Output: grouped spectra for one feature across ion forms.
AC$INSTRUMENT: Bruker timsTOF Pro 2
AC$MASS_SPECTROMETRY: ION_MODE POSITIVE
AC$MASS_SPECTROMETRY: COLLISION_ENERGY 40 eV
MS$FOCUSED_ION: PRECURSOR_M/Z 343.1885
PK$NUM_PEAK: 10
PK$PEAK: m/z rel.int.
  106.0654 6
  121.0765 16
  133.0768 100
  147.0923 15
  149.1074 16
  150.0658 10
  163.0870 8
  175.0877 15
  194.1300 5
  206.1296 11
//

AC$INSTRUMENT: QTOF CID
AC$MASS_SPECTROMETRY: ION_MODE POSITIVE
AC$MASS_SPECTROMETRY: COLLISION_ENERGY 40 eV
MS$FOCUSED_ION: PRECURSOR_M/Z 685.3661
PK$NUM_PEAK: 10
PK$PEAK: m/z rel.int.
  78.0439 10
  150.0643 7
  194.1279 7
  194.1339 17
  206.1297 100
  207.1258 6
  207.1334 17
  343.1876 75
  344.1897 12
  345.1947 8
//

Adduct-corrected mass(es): 342.1812 from 343.1885 as [M+H]+; 342.1794 from 685.3661 as [2M+H]+.
FORMULA: C17H22N6O2
FRAGMENTS: from the [2M+H]+ precursor, 343.1876 C17H23N6O2+, 207.1258 C10H15N4O+, 206.1297 C11H16N3O+, 194.1279 C10H16N3O+, 150.0643 C7H8N3O+
SMILES: Cc1cc(C(=O)NCC2CCC(=O)N(C)C2c2cnn(C)c2)cnn1
